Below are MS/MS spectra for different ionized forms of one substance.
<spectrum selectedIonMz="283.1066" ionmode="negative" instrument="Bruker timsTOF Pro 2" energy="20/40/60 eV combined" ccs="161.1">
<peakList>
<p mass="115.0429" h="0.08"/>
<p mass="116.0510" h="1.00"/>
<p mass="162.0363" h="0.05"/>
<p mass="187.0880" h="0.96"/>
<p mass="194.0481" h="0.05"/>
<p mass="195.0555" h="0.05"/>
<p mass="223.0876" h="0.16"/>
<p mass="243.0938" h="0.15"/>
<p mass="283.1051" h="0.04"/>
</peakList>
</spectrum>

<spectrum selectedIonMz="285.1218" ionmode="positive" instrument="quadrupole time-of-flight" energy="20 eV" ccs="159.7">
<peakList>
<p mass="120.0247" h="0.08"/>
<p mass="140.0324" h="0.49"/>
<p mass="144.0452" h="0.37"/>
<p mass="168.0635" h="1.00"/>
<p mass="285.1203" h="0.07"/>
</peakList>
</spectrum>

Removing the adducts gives 284.1139 from 283.1066 as [M-H]-, 284.1145 from 285.1218 as [M+H]+.
1. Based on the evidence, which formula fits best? C14H15F3N2O
2. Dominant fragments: from the [M+H]+ precursor, 168.0635 C6H9F3NO+; 144.0452 C9H6NO+; 140.0324 C4H5F3NO+
3. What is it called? N-ethyl-N-(3,3,3-trifluoropropyl)-1H-indole-2-carboxamide
4. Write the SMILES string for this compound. CCN(CCC(F)(F)F)C(=O)c1cc2ccccc2[nH]1
